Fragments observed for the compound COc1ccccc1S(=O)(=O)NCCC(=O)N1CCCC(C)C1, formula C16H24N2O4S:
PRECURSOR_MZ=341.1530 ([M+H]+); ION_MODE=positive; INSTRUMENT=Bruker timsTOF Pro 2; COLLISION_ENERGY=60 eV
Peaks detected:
m/z: 171.0117 154.1232 126.0921 125.0065 124.1128 123.0445 119.0863 117.0699 104.0627 100.1124 98.0970 97.0112 95.0497 92.0266 91.0548 84.0813 83.0856 79.0545 77.0389
RA: 11 5 5 4 2 8 13 4 2 34 7 12 6 3 12 3 12 26 100
CCS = 178.6
